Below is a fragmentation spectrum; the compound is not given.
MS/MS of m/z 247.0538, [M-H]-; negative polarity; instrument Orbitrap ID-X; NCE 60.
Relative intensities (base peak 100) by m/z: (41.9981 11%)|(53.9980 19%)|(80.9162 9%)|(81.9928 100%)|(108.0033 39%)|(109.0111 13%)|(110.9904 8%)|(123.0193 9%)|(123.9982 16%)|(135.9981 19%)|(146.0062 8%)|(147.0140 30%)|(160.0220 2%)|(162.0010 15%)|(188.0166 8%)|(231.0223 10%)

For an [M-H]- ion, the uncharged species has mass 247.0538 + 1.0073 = 248.0611 Da.
How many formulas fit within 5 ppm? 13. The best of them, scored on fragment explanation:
C9H10F2N2O4 +0.9 ppm, 44%
C5H15ClFN4O2P +2.3 ppm, 24%
C12H12N2O2S -3.5 ppm, 97%
C6H11F3N2O5 -3.7 ppm, 27%
Given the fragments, C12H12N2O2S is the most plausible formula (-3.5 ppm; RDBE 8).
Which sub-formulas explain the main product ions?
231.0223 C11H7N2O2S-, loss of CH4
135.9981 C7H4OS-, loss of C5H7N2O
109.0111 C6H5S-, loss of C6H6N2O2
108.0033 C6H4S-, loss of C6H7N2O2
41.9981 CNO-, loss of C11H11NOS; cyanate
Cleaved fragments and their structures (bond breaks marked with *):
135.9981 *Sc1ccc(C(*)=O)cc1
109.0111 *Sc1ccc(*)cc1
108.0033 *Sc1ccc(*)cc1
Compound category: Carbonyl compounds
What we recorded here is Enoximone, with formula C12H12N2O2S and SMILES CSc1ccc(C(=O)c2[nH]c(=O)[nH]c2C)cc1.
